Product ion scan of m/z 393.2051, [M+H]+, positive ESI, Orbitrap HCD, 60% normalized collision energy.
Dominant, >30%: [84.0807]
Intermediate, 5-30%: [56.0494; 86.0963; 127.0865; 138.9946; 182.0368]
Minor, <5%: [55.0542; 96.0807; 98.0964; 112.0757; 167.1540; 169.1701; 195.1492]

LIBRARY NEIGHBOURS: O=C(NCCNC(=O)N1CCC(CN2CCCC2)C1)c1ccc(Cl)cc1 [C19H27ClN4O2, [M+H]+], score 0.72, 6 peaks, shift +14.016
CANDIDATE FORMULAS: C20H29ClN4O2 (-0.2 ppm), C17H33Cl2F3N2 (+1.4 ppm), C18H28N6O2S (-4.1 ppm), C16H22F2N10 (-4.8 ppm); 44 CHNOPSFCl formulas within 5 ppm
FORMULA: C20H29ClN4O2
FRAGMENTS: 182.0368 C9H9ClNO+; 138.9946 C7H4ClO+; 127.0865 C6H11N2O+; 86.0963 C5H12N+; 84.0807 C5H10N+
GROUPS: amide; tertiary amine; urea; benzene ring; piperidine; pyrrolidine; aryl chloride
SMILES: O=C(NCCNC(=O)N1CCCC1CN1CCCCC1)c1ccccc1Cl
